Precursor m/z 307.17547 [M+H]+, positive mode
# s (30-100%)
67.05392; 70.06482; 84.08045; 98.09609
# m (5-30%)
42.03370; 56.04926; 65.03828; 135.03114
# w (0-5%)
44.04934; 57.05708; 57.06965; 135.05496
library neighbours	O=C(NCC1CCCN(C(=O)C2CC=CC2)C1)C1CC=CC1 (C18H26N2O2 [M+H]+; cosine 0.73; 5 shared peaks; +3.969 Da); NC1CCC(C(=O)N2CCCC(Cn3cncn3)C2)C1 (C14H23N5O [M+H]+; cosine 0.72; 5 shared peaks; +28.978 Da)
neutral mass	306.1692
formula	C15H22N4O3
precursor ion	C15H23N4O3+
fragments	98.09609 C6H12N+, 84.08045 C5H10N+, 70.06482 C4H8N+, 67.05392 C5H7+, 42.03370 C2H4N+
diagnostic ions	57.06965 = butyl cation
groups	methoxy, secondary amine, urea, carbamate, benzene ring
smiles	CNC1(CNC(=O)Nc2cccc(NC(=O)OC)c2)CCC1
instrument	Orbitrap ID-X
collision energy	NCE 60%
